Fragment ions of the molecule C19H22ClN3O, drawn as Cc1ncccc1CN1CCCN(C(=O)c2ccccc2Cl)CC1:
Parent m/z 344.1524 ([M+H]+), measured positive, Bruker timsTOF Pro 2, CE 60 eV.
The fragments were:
# strong
106.064 [C7H8N+]; 138.994 [C7H4ClO+]
# medium
67.053 [C5H7+]; 77.039 [C6H5+]; 79.054 [C6H7+]; 92.049 [C6H6N+]; 93.059 [C6H7N+]; 108.082; 110.999 [C6H4Cl+]
# weak
78.035 [C5H4N+]
Ion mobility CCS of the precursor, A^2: 178.6
